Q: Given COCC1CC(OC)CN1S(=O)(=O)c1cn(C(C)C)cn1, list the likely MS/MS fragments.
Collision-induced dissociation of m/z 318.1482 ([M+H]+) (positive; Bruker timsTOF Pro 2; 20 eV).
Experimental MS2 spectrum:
ions = [(80.051, 3, "C5H6N+"), (111.093, 3, "C6H11N2+"), (112.076, 3, "C6H10NO+"), (113.084, 7, "C6H11NO+"), (123.092, 2), (125.108, 3), (157.044, 13, "C6H9N2OS+"), (159.059, 7), (173.038, 3, "C6H9N2O2S+"), (190.134, 23), (222.161, 28), (244.075, 2, "C9H14N3O3S+"), (254.096, 6, "C11H16N3O2S+"), (286.123, 59, "C12H20N3O3S+"), (318.148, 100, "C13H24N3O4S+")]
CCS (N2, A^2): 171.4
